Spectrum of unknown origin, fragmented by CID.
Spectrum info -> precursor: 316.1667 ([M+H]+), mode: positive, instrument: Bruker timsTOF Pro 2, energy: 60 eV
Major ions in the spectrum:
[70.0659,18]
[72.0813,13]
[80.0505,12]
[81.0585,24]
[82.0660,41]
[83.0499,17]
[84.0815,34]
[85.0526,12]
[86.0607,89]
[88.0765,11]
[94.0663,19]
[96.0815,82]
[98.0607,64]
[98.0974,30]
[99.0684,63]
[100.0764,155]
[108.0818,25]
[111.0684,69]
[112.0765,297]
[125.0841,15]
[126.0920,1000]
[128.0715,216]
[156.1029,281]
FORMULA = C17H21N3O3
SMILES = Cc1ccc(-c2noc(CN3CCOC4COCCC43)n2)cc1
